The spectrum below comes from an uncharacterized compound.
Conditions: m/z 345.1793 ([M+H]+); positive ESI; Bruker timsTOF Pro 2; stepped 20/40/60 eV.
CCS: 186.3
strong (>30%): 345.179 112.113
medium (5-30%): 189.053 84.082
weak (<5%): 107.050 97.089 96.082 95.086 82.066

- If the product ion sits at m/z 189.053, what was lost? C8H16N2O
- Telltale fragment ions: 84.082 = tetrahydropyridinium (piperidine type)
- Chemical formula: C17H23F3N2O2
- double_bond_equivalents: 6
- Identify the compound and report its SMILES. C1(C(=O)NCc2ccc(OCC(F)(F)F)cc2)NCCCC1(C)C
